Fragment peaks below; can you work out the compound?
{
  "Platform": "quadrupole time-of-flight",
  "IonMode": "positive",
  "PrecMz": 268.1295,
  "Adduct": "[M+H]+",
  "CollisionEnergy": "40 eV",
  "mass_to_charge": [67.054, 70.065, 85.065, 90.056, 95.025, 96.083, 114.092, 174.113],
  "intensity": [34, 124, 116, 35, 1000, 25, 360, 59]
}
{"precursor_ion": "C12H18N3O4+", "fragments": "174.113 C8H16NO3+, 114.092 C6H12NO+, 95.025 C4H3N2O+, 85.065 C5H9O+, 70.065 C4H8N+", "formula": "C12H17N3O4", "rdbe": "6", "groups": "carboxylic acid, amide, pyrazole", "name": "3-{N-[(oxolan-2-yl)methyl]-1-(1H-pyrazol-4-yl)formamido}propanoic acid", "smiles": "O=C(O)CCN(CC1CCCO1)C(=O)c1cn[nH]c1"}
